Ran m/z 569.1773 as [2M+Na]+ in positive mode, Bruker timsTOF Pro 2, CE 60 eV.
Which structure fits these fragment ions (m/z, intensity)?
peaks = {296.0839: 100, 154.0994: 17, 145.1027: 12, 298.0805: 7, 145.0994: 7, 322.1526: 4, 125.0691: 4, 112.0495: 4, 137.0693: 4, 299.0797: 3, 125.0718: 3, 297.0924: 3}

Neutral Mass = 273.0936
Precursor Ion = C28H30N6NaO2S2+
Fragments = 296.0839 C14H15N3NaOS+
Formula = C14H15N3OS
Rdbe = 9
Groups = amide; thioether; benzene ring; pyrazole
Smiles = O=C(Cn1cccn1)N1CCCSc2ccccc21
